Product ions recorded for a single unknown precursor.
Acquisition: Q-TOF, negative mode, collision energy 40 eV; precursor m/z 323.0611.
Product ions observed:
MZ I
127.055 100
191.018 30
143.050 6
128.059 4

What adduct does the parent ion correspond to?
[M-H]-
Candidate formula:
C16H12N4O2S
Q: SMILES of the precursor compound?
O=S(=O)(Nc1nnc2ccccn12)c1cccc2ccccc12
